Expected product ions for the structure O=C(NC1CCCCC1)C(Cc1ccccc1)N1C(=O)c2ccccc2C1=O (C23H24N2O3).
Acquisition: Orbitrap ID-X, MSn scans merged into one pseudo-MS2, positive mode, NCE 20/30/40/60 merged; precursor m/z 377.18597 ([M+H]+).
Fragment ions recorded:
232.07552 (100, C16H10NO+), 103.05410 (64, C8H7+), 204.08067 (33, C15H10N+), 77.03845 (32, C6H5+), 250.08600 (31, C16H12NO2+), 51.02287 (25, C4H3+), 95.04904 (16, C6H7O+), 203.07288 (14, C15H9N+), 176.06203 (12), 177.06986 (6), 205.06471 (6, C15H9O+), 105.04462 (5)
